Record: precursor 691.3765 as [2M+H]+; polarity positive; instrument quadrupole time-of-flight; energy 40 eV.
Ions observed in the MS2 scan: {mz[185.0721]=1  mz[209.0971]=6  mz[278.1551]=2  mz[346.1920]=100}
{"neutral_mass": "345.1841", "formula": "C22H23N3O", "precursor_ion": "C44H47N6O2+", "fragments": "346.1920 C22H24N3O+", "groups": "amide, benzene ring, pyrrolidine, imidazole", "smiles": "c1(Cn2ccnc2)cccc(C(=O)N2CCCC2Cc2ccccc2)c1", "name": "1-{[3-(2-benzylpyrrolidine-1-carbonyl)phenyl]methyl}-1H-imidazole"}
